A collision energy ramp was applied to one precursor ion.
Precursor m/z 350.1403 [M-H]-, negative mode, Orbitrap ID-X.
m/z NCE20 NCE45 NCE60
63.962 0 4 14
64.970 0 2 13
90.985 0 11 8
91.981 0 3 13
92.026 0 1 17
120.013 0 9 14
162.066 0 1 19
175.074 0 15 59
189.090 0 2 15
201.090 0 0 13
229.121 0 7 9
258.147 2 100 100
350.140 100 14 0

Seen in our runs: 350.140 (C14H20N7O2S-) tops the low-energy scan, 258.147 (C12H16N7-) tops the high-energy scan.
fragments	258.147 C12H16N7-, 201.090 C9H9N6-, 189.090 C8H9N6-, 175.074 C7H7N6-, 120.013 C3H6NO2S-, 92.026 C4H2N3-, 91.981 CH2NO2S-, 90.985 C2H3O2S-
formula	C14H21N7O2S
smiles	Cn1c(-c2ccn[nH]2)nnc1N1CCC(N2CCCS2(=O)=O)CC1
